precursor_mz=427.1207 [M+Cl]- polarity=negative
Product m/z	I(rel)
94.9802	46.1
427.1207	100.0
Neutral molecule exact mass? 392.1518. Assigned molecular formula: C18H24N4O4S. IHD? 9. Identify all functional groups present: amide; methoxy; sulfonamide; benzene ring; piperidine; imidazole. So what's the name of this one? N-[(3-METHOXYPHENYL)METHYL]-1-[(1-METHYL-1H-IMIDAZOL-4-YL)SULFONYL]PIPERIDINE-4-CARBOXAMIDE. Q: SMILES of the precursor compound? COc1cccc(CNC(=O)C2CCN(S(=O)(=O)c3cn(C)cn3)CC2)c1. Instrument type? Orbitrap ID-X. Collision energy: NCE 15%.
